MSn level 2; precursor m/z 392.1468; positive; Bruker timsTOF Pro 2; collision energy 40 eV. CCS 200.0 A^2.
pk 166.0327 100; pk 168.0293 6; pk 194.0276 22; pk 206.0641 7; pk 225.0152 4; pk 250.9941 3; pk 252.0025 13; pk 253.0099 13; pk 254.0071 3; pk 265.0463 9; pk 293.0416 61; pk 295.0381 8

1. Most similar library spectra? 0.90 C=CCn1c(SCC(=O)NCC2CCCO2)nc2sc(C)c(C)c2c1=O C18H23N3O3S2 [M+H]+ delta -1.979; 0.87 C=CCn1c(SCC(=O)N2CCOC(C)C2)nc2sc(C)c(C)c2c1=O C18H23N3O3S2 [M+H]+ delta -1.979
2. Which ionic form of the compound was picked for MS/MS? [M+H]+
3. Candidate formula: C19H25N3O2S2
4. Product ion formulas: 293.0416 C13H13N2O2S2+; 265.0463 C12H13N2OS2+; 253.0099 C10H9N2O2S2+; 252.0025 C10H8N2O2S2+; 225.0152 C9H9N2OS2+
5. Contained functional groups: amide; thioether; thiophene; pyrimidine
6. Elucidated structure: C=CCn1c(SCC(=O)NC2CCCCC2)nc2sc(CC)cc2c1=O
